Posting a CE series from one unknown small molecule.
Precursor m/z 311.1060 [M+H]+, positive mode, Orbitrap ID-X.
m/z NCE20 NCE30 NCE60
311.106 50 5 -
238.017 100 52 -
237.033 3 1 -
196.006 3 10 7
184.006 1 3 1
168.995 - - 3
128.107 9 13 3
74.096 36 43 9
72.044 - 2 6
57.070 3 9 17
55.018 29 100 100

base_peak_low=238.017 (C10H8NO4S+); base_peak_high=55.018 (C3H3O+)
1. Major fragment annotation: 238.017 C10H8NO4S+; 128.107 C7H14NO+; 74.096 C4H12N+; 57.070 C4H9+; 55.018 C3H3O+
2. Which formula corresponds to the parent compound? C14H18N2O4S
3. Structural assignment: CC(C)CNC(=O)CCN1C(=O)c2ccccc2S1(=O)=O
